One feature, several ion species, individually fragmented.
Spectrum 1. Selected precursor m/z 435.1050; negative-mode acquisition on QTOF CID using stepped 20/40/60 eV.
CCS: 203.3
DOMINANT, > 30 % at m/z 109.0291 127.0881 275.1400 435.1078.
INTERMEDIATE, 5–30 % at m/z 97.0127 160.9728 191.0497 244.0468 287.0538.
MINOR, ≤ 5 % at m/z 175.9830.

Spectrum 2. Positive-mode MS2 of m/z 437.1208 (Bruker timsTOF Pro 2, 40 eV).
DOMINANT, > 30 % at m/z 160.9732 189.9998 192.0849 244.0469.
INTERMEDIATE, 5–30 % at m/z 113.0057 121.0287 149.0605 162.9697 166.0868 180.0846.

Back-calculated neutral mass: 436.1123 from 435.1050 as [M-H]-, 436.1135 from 437.1208 as [M+H]+.
formula: C20H24N2O5S2
fragments: from the [M+H]+ precursor, 244.0469 C10H14NO2S2+; 189.9998 C6H8NO2S2+; 166.0868 C9H12NO2+; 160.9732 C5H5O2S2+; 149.0605 C9H9O2+
smiles: Cc1ccc(S(=O)(=O)N2CCCC(C(=O)NCC3COc4ccccc4O3)C2)s1
